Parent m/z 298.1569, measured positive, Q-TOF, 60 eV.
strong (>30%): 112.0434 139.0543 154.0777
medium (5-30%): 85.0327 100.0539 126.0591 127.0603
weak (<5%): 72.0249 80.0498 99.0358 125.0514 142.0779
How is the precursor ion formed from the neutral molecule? [M+H]+
State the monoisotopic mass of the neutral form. 297.1489
Empirical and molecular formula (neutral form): C14H20FN3O3
What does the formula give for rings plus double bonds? 6
Predicted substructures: carboxylic acid; aniline nitrogen; pyrimidine; aryl fluoride
Tentative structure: CCc1ncnc(NCC(C(=O)O)C2CCOCC2)c1F
